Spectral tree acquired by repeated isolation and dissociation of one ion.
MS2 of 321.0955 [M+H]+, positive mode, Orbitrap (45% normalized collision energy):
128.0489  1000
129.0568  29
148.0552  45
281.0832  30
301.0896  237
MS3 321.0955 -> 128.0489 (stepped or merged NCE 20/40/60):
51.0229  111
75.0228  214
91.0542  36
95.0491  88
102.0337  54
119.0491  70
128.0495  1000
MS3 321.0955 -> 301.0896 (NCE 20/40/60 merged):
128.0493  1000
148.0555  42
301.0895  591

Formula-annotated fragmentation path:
C15H12F3N4O+ -(C6H6F3N3O)-> C9H6N+
C15H12F3N4O+ -(FH)-> C15H11F2N4O+
So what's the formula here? C15H11F3N4O. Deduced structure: n1c(C(F)(F)F)c(NC(=O)c2ccc3ncccc3c2)cn1C.
